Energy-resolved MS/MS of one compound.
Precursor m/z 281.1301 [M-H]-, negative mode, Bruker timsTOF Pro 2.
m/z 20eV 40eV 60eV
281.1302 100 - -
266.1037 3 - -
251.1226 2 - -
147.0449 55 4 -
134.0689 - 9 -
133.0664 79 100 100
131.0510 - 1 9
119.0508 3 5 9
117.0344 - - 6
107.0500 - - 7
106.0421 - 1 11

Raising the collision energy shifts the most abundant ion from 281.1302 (C17H17N2O2-) to 133.0664 (C9H9O-).
fragments: 147.0449 C9H7O2-, 133.0664 C9H9O-, 106.0421 C7H6O-
formula: C17H18N2O2
smiles: CC(NC(=O)C1COc2ccccc2C1)c1ccncc1
name: N-[1-(pyridin-4-yl)ethyl]-3,4-dihydro-2H-1-benzopyran-3-carboxamide
